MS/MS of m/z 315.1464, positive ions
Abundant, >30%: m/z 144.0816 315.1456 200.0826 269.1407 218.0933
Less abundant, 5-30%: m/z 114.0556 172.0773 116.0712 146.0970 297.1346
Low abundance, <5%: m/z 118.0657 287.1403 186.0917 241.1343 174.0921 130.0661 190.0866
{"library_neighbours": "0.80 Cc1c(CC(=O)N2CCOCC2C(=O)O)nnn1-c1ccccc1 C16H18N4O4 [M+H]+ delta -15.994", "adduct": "[M+H]+", "neutral_mass": "314.1379", "candidate_formulas": "C16H18N4O3 (+3.9 ppm), C8H23ClN8OS (-4.1 ppm), C16H26O2S2 (+5.4 ppm), C9H15FN10O2 (+8.8 ppm); 40 CHNOPSFCl formulas within 10 ppm", "formula": "C16H18N4O3", "fragments": "269.1407 C15H17N4O+, 200.0826 C11H10N3O+, 114.0556 C5H8NO2+", "smiles": "Cc1c(CC(=O)N(CC(=O)O)C2CC2)nnn1-c1ccccc1", "name": "2-[N-cyclopropyl-2-(5-methyl-1-phenyl-1H-1,2,3-triazol-4-yl)acetamido]acetic acid", "instrument": "Bruker timsTOF Pro 2", "collision_energy": "20 eV"}
